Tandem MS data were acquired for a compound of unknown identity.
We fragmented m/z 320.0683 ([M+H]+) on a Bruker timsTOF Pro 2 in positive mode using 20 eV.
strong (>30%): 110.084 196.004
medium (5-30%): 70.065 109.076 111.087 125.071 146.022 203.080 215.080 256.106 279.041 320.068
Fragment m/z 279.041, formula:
C10H10F3N2O2S+
What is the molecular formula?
C12H12F3N3O2S
Translate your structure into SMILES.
N#CCCN(C1CC1)S(=O)(=O)c1ccc(C(F)(F)F)cn1
What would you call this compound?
N-(2-cyanoethyl)-N-cyclopropyl-5-(trifluoromethyl)pyridine-2-sulfonamide
